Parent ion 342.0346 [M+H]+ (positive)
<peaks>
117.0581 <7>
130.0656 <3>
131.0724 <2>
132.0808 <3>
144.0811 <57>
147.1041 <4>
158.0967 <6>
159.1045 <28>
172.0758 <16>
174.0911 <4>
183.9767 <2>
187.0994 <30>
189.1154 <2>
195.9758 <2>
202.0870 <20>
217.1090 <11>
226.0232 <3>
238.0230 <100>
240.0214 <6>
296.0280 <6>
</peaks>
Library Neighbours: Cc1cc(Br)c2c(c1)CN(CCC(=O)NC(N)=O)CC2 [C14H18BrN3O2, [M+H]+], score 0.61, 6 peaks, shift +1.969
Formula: C14H16BrNO4
Fragments: 296.0280 C13H15BrNO2+; 238.0230 C11H13BrN+; 217.1090 C13H15NO2+; 202.0870 C12H12NO2+; 187.0994 C12H13NO+; 172.0758 C11H10NO+; 159.1045 C11H13N+; 144.0811 C10H10N+
Smiles: CC1(C)CN(C(=O)COCC(=O)O)c2ccc(Br)cc21
Instrument: Bruker timsTOF Pro 2
Collision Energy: 40 eV
